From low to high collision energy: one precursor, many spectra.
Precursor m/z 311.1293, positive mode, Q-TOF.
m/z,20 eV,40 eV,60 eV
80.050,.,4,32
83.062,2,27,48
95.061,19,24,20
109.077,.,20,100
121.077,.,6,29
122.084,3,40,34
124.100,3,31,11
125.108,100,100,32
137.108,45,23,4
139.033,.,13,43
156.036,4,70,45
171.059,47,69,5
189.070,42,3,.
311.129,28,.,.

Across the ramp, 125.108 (C7H13N2+) is the base peak at the low end and 109.077 (C6H9N2+) at the high end.
Selected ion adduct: [M+H]+. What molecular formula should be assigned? C12H18N6O2S. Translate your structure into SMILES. C(c1nnnn1C1CC1)S(=O)(=O)c1ncc(C(C)C)n1C.
